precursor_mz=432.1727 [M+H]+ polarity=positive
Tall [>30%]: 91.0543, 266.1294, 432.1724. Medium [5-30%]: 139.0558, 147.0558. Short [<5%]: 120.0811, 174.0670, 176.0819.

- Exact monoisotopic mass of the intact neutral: 431.1645
- Assigned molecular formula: C25H22FN3O3
- Which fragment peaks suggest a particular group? 91.0543 = benzyl/tropylium
- Rings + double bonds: 16
- 2D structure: C(C(=O)N(Cc1ccccc1)Cc1nc2ccccc2c(=O)[nH]1)c1ccc(OC)c(F)c1
- Instrument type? Bruker timsTOF Pro 2
- CE: stepped 20/40/60 eV
- Collision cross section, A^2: 192.6
